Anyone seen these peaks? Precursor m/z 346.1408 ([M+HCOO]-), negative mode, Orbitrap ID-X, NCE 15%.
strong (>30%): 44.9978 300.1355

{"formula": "C16H19N3O3", "groups": "amide; alcohol; benzene ring; pyrazole", "smiles": "O=C(NCC(O)c1ccc(-n2cccn2)cc1)C1CCOC1"}
